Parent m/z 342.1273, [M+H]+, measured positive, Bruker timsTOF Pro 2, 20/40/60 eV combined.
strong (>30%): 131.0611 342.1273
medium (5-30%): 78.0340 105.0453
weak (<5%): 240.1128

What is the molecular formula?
C18H19N3O2S
Putative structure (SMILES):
CSC(C)C(=O)Nc1cccc(OCc2cn3ccccc3n2)c1
Compound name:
N-[3-({imidazo[1,2-a]pyridin-2-yl}methoxy)phenyl]-2-(methylsulfanyl)propanamide
